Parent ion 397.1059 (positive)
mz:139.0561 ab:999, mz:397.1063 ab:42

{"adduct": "[M+H]+", "neutral_mass": "396.0978", "formula": "C18H21FN2O3S2", "smiles": "c1(OC)ccc(CSc2ccc(S(=O)(=O)N3CCCCC3)cn2)cc1F", "name": "2-{[(3-fluoro-4-methoxyphenyl)methyl]sulfanyl}-5-(piperidine-1-sulfonyl)pyridine", "instrument": "Bruker timsTOF Pro 2", "collision_energy": "20 eV", "ccs": "191.7"}
